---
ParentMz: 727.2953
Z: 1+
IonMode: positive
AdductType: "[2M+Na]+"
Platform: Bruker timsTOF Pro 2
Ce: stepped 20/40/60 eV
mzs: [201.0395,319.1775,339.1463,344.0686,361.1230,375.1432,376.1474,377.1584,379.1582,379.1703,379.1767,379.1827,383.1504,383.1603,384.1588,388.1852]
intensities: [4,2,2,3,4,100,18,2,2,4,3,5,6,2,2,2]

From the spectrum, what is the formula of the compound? C19H20N4O3. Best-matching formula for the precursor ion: C38H40N8NaO6+. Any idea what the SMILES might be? COc1ccc(C2(NC(=O)c3cnc4[nH]c(=O)[nH]c4c3)CCCC2)cc1. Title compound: N-[1-(4-methoxyphenyl)cyclopentyl]-2-oxo-1H,2H,3H-imidazo[4,5-b]pyridine-6-carboxamide.
